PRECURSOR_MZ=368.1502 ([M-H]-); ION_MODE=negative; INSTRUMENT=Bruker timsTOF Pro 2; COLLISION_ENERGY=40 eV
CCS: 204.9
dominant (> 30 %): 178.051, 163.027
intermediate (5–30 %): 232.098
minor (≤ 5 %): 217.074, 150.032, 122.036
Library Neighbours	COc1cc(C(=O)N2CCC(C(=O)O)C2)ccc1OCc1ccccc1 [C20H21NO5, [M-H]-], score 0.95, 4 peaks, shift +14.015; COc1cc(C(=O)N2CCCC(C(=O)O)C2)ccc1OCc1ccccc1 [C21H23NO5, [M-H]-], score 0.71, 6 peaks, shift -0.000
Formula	C21H23NO5
Precursor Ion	C21H22NO5-
Smiles	c1ccccc1COc1ccc(C(=O)N2CCC(C)(C(=O)O)C2)cc1OC
